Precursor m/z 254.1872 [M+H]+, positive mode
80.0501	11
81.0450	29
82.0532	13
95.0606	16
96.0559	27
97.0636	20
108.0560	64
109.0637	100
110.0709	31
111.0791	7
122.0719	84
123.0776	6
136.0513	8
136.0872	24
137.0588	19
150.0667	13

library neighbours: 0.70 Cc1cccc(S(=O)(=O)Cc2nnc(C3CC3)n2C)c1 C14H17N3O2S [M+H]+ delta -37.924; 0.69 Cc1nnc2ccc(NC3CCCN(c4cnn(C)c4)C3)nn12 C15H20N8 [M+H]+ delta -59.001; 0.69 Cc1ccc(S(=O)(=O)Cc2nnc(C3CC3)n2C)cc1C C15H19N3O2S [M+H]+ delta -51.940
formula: C13H23N3O2
groups: amide; methoxy; pyrazole
smiles: COCC(=O)Nc1cc(CC(C)C(C)(C)C)n[nH]1
instrument: Bruker timsTOF Pro 2
collision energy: 60 eV
ccs: 166.6
